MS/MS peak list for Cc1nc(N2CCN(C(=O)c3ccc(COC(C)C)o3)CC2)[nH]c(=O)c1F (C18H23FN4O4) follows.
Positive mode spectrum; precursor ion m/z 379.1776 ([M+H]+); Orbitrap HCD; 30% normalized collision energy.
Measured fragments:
# >30%
209.084 319.121
# 5-30%
81.033 109.028 167.070 210.091 237.079
# <5%
276.114
